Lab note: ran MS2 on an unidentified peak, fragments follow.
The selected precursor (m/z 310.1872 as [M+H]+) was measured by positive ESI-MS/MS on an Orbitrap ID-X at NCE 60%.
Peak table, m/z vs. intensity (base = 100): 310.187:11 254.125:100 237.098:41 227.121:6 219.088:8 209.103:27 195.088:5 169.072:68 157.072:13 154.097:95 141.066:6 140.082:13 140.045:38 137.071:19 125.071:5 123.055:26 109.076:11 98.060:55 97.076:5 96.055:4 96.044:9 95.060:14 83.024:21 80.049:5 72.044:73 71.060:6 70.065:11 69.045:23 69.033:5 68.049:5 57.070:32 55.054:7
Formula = C14H23N5O3
Smiles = C1(C(=O)NC(C)(C)C)CCN(c2nc(OC)nc(OC)n2)C1
